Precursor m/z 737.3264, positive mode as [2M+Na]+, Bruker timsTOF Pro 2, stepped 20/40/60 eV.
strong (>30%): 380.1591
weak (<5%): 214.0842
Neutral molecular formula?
C19H23N3O4
Give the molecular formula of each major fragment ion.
380.1591 C19H23N3NaO4+
What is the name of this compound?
1-[(2R,3S)-3-(3-cyclopropyl-1,2,4-oxadiazol-5-yl)-2-methylmorpholin-4-yl]-2-(2-methoxyphenyl)ethan-1-one
Enter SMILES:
COc1ccccc1CC(=O)N1CCOC(C)C1c1nc(C2CC2)no1
